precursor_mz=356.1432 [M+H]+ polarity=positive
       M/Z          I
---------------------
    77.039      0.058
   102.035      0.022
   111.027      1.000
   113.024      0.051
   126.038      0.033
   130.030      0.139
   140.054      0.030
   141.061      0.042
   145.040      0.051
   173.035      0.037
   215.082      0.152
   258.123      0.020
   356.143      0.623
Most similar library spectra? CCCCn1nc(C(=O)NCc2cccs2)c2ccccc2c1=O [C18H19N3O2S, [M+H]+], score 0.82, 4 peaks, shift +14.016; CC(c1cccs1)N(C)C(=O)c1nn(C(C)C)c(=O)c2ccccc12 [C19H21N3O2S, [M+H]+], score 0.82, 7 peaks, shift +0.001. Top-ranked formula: C19H21N3O2S. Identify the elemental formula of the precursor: C19H22N3O2S+. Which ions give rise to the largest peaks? 215.082 C12H11N2O2+, 173.035 C9H5N2O2+, 145.040 C8H5N2O+, 141.061 C7H11NS+, 130.030 C8H4NO+, 126.038 C6H8NS+, 111.027 C6H7S+, 77.039 C6H5+. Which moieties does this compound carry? amide, benzene ring, thiophene. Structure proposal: CCCn1nc(C(=O)N(C)Cc2sccc2C)c2ccccc2c1=O. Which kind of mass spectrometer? Bruker timsTOF Pro 2. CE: stepped 20/40/60 eV. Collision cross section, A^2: 178.5.
